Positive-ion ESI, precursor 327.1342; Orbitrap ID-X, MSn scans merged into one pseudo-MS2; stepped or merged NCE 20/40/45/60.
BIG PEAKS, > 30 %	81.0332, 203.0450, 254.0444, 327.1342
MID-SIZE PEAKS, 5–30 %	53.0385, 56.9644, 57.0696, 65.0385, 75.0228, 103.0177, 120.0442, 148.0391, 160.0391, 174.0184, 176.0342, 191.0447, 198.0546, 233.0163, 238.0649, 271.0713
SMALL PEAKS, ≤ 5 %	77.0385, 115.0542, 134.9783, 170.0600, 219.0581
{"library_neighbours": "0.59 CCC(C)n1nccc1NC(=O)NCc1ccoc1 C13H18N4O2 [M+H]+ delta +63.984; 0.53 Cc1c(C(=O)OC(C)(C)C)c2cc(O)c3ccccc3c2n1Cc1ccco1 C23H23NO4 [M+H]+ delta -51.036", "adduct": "[M+H]+", "formula": "C18H18N2O4", "precursor_ion": "C18H19N2O4+", "rdbe": "11", "smiles": "CC(C)CNC(=O)c1ccc2c(c1)C(=O)N(Cc1ccco1)C2=O"}
